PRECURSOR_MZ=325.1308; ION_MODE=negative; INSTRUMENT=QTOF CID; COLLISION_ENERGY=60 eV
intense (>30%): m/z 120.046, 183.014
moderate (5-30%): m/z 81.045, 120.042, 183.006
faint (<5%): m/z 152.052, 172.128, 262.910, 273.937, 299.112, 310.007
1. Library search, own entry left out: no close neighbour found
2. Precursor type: [M-H]-
3. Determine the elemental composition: C17H18N4O3
4. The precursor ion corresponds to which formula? C17H17N4O3-
5. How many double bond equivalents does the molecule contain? 11
6. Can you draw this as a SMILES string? O=C(O)c1cccc(C(=O)NCc2nnc(C3CC3)n2C2CC2)c1
